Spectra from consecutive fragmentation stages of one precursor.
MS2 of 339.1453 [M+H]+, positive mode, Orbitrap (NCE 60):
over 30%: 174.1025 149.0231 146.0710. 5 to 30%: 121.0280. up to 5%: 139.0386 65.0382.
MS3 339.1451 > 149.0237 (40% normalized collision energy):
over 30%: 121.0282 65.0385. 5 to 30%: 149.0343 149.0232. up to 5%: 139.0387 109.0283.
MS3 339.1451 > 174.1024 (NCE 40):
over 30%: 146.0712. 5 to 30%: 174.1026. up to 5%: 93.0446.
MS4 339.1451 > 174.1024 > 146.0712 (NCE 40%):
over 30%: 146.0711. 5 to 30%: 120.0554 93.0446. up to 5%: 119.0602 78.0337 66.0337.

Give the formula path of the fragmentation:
C18H19N4O3+ -(C10H14N4)-> C8H5O3+
C18H19N4O3+ -(C8H7NO3)-> C10H12N3+ -(C2H4)-> C8H8N3+
{"formula": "C18H18N4O3", "smiles": "CCn1c(CCNC(=O)c2ccc3c(c2)OCO3)nc2cccnc21", "name": "N-(2-{3-ETHYL-3H-IMIDAZO[4,5-B]PYRIDIN-2-YL}ETHYL)-2H-1,3-BENZODIOXOLE-5-CARBOXAMIDE"}
